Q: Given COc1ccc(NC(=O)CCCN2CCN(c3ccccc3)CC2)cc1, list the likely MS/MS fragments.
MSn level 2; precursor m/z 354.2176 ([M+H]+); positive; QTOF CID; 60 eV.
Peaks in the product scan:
* 95.0491 (I=8)
* 112.0758 (I=3)
* 122.0604 (I=100)
* 136.0761 (I=2)
* 192.1018 (I=5)
